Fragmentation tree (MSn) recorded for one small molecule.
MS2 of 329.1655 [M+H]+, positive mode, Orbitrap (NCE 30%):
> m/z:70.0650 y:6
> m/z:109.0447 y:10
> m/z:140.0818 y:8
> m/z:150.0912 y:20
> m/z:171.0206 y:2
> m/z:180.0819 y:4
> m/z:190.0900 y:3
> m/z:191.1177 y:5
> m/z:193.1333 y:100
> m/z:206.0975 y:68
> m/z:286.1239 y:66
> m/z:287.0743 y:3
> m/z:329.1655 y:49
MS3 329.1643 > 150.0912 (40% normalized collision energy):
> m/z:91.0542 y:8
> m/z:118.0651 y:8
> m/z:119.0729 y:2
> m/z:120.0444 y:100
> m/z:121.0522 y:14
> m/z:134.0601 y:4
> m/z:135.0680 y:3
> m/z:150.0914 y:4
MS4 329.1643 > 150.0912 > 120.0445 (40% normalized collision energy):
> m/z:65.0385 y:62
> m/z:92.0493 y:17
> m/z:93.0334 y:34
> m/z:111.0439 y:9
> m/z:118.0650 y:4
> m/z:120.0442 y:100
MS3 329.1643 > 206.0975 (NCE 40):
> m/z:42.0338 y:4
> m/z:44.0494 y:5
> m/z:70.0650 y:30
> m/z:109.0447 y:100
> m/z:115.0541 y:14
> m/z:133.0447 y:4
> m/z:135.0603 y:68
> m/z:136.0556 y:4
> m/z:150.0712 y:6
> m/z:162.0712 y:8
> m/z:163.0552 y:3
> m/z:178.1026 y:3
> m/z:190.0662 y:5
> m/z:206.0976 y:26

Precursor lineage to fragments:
C19H22FN2O2+ -(C10H10FNO)-> C9H12NO+ -(C2H6)-> C7H6NO+
C19H22FN2O2+ -(C7H9NO)-> C12H13FNO+
FORMULA	C19H21FN2O2
SMILES	c1(F)cccc(CC(=O)N2CCN(c3ccccc3OC)CC2)c1
